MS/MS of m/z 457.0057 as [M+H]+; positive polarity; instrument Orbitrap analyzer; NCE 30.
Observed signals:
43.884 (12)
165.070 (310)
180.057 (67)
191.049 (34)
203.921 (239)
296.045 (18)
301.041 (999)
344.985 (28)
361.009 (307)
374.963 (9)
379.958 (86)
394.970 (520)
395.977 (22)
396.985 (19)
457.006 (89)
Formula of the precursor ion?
C17H16BrClFN4O3+
Which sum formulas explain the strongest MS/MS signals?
394.970 C15H10BrClFN4O+, 361.009 C15H11BrFN4O+, 203.921 C6H4BrClN+
Assign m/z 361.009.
C15H11BrFN4O+
Assign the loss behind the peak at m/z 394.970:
C2H6O2
What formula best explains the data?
C17H15BrClFN4O3
Unsaturation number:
11
Give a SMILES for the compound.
Cn1cnc2c(F)c(Nc3ccc(Br)cc3Cl)c(C(=O)NOCCO)cc21
Identified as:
Selumetinib
